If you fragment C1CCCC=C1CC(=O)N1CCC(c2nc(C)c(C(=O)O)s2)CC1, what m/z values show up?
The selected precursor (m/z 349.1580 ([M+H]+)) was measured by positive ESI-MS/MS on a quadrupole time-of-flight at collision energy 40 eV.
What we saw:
* 67.0552 3 C5H7+
* 79.0553 3 C6H7+
* 81.0709 7 C6H9+
* 82.0661 7 C5H8N+
* 95.0861 37 C7H11+
* 123.0812 4 C8H11O+
* 126.0379 3 C6H8NS+
* 140.0537 8 C7H10NS+
* 144.0118 7 C5H6NO2S+
* 166.0691 5 C9H12NS+
* 181.0199 3 C8H7NO2S+
* 182.0278 4 C8H8NO2S+
* 183.0354 2 C8H9NO2S+
* 183.0956 3 C9H15N2S+
* 184.0433 3 C8H10NO2S+
* 195.0361 5 C9H9NO2S+
* 210.0590 73 C10H12NO2S+
* 225.0702 15
* 227.0858 100
* 253.0652 25 C11H13N2O3S+
